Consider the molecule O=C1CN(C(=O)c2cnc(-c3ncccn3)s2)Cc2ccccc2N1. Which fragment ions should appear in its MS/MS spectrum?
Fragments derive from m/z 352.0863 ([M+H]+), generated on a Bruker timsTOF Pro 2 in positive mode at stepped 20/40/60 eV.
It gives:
| m/z | RelativeIntensity |
| ---: | ---: |
| 77.0388 | 41 |
| 106.0655 | 999 |
| 132.0448 | 77 |
| 162.0127 | 218 |
| 190.0076 | 197 |
| 352.0872 | 307 |
Ion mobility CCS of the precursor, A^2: 178.5
